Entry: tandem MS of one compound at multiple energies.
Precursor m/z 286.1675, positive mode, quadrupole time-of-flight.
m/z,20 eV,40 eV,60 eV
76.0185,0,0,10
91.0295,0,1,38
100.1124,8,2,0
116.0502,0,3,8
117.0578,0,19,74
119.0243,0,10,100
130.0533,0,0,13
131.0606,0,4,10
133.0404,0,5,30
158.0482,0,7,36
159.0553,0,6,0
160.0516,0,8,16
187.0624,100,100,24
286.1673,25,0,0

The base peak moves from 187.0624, C9H7N4O+, at the lowest energy to 119.0243, C6H3N2O+, at the highest.
Q: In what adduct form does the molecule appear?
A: [M+H]+
Q: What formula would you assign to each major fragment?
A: 187.0624 C9H7N4O+; 160.0516 C8H6N3O+; 133.0404 C7H5N2O+; 119.0243 C6H3N2O+; 91.0295 C5H3N2+; 76.0185 C5H2N+
Q: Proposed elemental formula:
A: C15H19N5O
Q: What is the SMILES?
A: CC1CCCN(C(=O)Nc2ccc(-n3cccn3)nc2)C1
